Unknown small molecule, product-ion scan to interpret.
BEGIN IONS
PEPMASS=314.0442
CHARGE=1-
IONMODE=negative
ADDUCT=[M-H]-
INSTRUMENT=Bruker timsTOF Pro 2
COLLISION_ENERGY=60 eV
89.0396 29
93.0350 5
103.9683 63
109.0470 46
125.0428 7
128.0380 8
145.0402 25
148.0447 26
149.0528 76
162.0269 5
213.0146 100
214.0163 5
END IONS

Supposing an [M-H]- ion, M works out to 314.0442 + 1.0073 = 315.0515 Da.
Of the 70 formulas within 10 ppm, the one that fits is C12H14FN3O2S2 (+1.0 ppm, RDBE 7).
Going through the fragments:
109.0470 C7H6F-, loss of C5H7N3O2S2
89.0396 C7H5-, loss of C5H8FN3O2S2
Explained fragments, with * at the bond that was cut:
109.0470 *c1ccc(C)cc1F
89.0396 *c1ccc(C)cc1*
The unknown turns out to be 2-fluoro-4-methyl-N-[5-(propan-2-yl)-1,3,4-thiadiazol-2-yl]benzene-1-sulfonamide; its formula is C12H14FN3O2S2 and its SMILES is Cc1ccc(S(=O)(=O)Nc2nnc(C(C)C)s2)c(F)c1.
